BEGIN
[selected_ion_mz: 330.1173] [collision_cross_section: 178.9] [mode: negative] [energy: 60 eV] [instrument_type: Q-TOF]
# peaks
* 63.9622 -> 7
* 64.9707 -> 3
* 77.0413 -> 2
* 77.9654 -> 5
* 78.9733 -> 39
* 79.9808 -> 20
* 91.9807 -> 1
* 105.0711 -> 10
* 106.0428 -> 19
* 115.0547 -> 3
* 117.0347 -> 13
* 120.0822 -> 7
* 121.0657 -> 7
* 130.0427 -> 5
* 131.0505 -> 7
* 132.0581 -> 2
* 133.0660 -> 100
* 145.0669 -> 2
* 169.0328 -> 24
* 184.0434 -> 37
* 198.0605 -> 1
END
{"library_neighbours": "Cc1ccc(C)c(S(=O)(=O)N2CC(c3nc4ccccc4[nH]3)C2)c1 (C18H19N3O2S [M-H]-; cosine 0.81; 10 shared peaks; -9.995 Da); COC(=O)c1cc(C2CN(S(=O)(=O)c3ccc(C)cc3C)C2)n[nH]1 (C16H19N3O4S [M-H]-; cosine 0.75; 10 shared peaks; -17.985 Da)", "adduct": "[M-H]-", "formula": "C18H21NO3S", "fragments": "184.0434 C8H10NO2S-, 133.0660 C9H9O-, 78.9733 HNO2S-", "smiles": "CCc1ccccc1S(=O)(=O)NCC1CCOc2ccccc21"}
